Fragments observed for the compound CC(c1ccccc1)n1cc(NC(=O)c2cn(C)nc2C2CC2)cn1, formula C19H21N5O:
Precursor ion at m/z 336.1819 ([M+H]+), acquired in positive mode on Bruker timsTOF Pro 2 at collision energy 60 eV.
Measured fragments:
small (below 5%) | 93.045 [C5H5N2+], 106.053 [C6H6N2+], 108.045
medium (5-30%) | 80.050 [C5H6N+], 94.066, 103.054 [C8H7+], 121.076 [C7H9N2+], 149.071 [C8H9N2O+]
large (above 30% of base peak) | 77.039 [C6H5+], 79.054 [C6H7+], 105.070 [C8H9+]
CCS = 190.3
